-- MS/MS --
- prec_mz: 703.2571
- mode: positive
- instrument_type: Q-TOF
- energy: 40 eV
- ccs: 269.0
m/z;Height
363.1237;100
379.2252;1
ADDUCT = [2M+Na]+
FORMULA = C18H17FN4O2
